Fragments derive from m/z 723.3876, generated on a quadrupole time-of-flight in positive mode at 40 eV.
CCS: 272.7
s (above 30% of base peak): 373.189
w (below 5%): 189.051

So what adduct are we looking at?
[2M+Na]+
Monoisotopic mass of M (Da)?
350.1994
Empirical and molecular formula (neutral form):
C22H26N2O2
Identify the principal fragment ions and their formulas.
373.189 C22H26N2NaO2+
